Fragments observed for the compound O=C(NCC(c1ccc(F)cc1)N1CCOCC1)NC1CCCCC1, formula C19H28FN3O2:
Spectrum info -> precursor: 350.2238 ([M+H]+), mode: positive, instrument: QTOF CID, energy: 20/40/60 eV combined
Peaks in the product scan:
m/z: 91.0546, 101.0389, 117.0579, 118.0655, 121.0452, 138.0717, 251.1199, 263.1560, 350.2242
I(rel): 9, 4, 3, 25, 6, 100, 4, 64, 31
annotation: C7H7+, C8H5+, -, C8H8N+, C8H6F+, C8H9FN+, C13H16FN2O2+, C15H20FN2O+, C19H29FN3O2+
